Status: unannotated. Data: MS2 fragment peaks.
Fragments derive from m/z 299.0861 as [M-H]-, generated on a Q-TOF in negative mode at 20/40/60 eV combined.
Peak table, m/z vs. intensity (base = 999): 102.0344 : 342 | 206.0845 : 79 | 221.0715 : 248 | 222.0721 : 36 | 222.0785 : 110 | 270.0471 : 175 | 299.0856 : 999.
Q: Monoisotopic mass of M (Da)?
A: 300.0932
Q: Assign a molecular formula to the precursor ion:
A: C16H15N2O2S-
Q: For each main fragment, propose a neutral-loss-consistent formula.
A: 270.0471 C14H10N2O2S-, 206.0845 C14H10N2-, 102.0344 C7H4N-
Q: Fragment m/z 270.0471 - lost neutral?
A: C2H5
Q: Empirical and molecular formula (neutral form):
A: C16H16N2O2S
Q: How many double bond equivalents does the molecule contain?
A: 10
Q: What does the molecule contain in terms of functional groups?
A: aniline nitrogen, nitrile, benzene ring
Q: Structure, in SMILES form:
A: CCS(=O)(=O)c1ccc(NCc2ccc(C#N)cc2)cc1
